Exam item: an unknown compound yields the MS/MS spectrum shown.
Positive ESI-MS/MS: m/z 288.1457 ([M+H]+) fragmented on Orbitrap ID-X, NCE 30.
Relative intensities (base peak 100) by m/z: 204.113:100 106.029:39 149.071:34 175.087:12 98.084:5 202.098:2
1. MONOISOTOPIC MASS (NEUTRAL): 287.1382
2. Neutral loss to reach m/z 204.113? C3H4N2O
3. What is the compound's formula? C14H17N5O2
4. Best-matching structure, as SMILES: Cc1nc(CN2CCN(C(=O)c3cccnc3)CC2)no1
